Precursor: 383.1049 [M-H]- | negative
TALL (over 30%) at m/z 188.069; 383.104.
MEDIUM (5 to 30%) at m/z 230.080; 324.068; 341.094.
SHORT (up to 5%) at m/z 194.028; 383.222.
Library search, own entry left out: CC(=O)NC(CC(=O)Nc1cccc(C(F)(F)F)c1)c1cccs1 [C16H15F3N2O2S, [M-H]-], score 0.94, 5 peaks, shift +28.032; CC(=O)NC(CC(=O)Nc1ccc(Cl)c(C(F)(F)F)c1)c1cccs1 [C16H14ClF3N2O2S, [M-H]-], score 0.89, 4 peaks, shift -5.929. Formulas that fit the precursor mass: C11H19F2N6O5P (-0.2 ppm), C18H19F3N2O2S (+0.6 ppm), C20H26ClFS2 (-7.0 ppm); 157 CHNOPSFCl formulas within 10 ppm. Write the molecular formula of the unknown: C18H19F3N2O2S. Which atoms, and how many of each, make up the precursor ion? C18H18F3N2O2S-. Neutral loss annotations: C2H2O (ketene) to 341.094. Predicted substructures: amide, benzene ring, thiophene, trifluoromethyl. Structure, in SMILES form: CC(=O)NC(CC(=O)Nc1cccc(CCC(F)(F)F)c1)c1cccs1. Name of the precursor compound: 3-acetamido-3-(thiophen-2-yl)-N-[3-(3,3,3-trifluoropropyl)phenyl]propanamide. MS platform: Bruker timsTOF Pro 2. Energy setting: 20 eV. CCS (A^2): 191.9.
